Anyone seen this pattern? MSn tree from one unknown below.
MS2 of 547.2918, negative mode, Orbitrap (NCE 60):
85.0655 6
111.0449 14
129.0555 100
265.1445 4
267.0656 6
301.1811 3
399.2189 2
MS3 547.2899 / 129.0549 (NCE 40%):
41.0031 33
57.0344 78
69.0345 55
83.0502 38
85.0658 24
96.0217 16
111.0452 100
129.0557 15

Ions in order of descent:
C30H43O9-, minus C24H34O6 gives C6H9O3-
Adduct: [M-H]-
Formula: C30H44O9
Smiles: CC(CC(=O)CC(C)(O)C1CC(=O)C2(C)C3=C(C(=O)C(O)C12C)C1(C)CCC(O)C(C)(C)C1CC3O)C(=O)O
Name: 20-Hydroxylganoderic acid G
Main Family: Ganodermataceae
